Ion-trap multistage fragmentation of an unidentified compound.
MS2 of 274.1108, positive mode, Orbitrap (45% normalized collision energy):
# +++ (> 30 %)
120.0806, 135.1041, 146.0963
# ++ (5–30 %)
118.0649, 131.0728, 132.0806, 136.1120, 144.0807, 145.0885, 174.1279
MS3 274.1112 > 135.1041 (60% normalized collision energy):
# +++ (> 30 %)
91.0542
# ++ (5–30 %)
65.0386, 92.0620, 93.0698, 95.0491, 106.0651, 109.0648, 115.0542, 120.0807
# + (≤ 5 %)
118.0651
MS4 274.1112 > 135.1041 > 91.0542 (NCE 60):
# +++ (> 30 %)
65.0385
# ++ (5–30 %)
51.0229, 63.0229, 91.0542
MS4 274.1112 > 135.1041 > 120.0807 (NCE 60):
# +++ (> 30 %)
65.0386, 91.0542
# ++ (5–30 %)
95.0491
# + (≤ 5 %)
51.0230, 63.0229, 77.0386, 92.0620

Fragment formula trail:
C12H20NO4S+ -(C3H7O4S)-> C9H13N+ -(C2H6N)-> C7H7+
C12H20NO4S+ -(C3H7O4S)-> C9H13N+ -(CH3)-> C8H10N+
{"adduct": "[M+H]+", "formula": "C12H19NO4S", "class": "Benzene and substituted derivatives / Toluenes", "smiles": "CCN(CC(O)CS(=O)(=O)O)c1cccc(C)c1"}
